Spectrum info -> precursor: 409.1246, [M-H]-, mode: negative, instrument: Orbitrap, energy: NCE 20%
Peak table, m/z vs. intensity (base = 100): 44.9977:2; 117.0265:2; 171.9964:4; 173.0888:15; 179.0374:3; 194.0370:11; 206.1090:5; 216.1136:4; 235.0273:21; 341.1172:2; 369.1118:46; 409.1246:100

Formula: C19H21ClF2N4O2
Smiles: O=C1C(NC(=O)c2cnn(CC(C)C)c2C(F)F)CCN1c1ccc(Cl)cc1
